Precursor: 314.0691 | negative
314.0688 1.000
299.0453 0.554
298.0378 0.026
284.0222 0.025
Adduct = [M-H]-
Neutral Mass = 315.0775
Candidate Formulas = C14H18FNO2S2 (+0.2 ppm), C10H14F4N3O2P (+1.3 ppm), C16H14ClN3O2 (-3.4 ppm), C17H17NOS2 (+3.9 ppm); 29 CHNOPSFCl formulas within 5 ppm
Formula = C16H14ClN3O2
Precursor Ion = C16H13ClN3O2-
Fragments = 299.0453 C15H10ClN3O2-
Rdbe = 11
Name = Tyrphostin
Smiles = COc1cc2ncnc(Nc3cccc(Cl)c3)c2cc1OC
Instrument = Orbitrap ID-X
Collision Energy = 20% (normalized)
